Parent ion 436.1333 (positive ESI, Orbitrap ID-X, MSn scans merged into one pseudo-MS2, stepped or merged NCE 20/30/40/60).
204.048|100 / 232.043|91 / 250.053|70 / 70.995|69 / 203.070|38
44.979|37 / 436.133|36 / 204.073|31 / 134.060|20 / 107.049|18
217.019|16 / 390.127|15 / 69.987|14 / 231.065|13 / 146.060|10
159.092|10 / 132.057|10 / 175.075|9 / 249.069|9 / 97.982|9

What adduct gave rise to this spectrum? [M+H]+
Formula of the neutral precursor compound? C23H21N3O4S
What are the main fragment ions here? 390.127 C22H20N3O2S+, 232.043 C12H10NO2S+, 217.019 C11H7NO2S+, 204.048 C11H10NOS+, 107.049 C7H7O+
State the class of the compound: Organic acids and derivatives / Carboxylic acids and derivatives
Which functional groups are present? carboxylic acid; amide; methoxy; benzene ring; indole; thiazole
Resolved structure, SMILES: COc1ccccc1-c1nc(CC(=O)NC(Cc2c[nH]c3ccccc23)C(=O)O)cs1
